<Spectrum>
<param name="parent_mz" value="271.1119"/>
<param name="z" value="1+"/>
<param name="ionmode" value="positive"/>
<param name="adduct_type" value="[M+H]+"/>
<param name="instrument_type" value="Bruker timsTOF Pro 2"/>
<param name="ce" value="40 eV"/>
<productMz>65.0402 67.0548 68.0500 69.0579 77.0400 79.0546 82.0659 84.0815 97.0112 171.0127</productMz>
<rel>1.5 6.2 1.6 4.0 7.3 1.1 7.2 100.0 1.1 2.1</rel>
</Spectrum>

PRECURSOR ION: C12H19N2O3S+
DIAGNOSTIC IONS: 77.0400 = phenyl
FORMULA: C12H18N2O3S
GROUPS: methoxy, primary amine, sulfonamide, benzene ring
SMILES: C1CC1C(CN)NS(=O)(=O)c1ccccc1OC
